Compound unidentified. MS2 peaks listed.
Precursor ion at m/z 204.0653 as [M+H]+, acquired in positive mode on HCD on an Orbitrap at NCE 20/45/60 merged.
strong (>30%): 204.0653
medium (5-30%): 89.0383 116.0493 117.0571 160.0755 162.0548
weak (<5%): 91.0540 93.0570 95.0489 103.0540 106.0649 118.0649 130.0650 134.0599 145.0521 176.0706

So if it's [M+H]+, the molecule itself is 204.0653 - 1.0073 = 203.0580 Da.
Searched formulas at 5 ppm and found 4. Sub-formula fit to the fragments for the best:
C9H11F2NS 0.0 ppm, 30%
C11H9NO3 -1.1 ppm, 100%
C6H10ClN5O +3.1 ppm, 7%
C5H10N5O2P +4.0 ppm, 41%
Note: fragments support C11H9NO3 best. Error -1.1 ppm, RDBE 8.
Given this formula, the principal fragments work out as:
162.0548 C9H8NO2+, loss of C2H2O
160.0755 C10H10NO+, loss of carbon dioxide (CO2)
130.0650 C9H8N+, loss of C2H2O3
117.0571 C8H7N+, loss of C3H3O3
116.0493 C8H6N+, loss of C3H4O3
It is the C11H9NO3 compound drawn as Cn1c(C(=O)O)cc(=O)c2ccccc21.
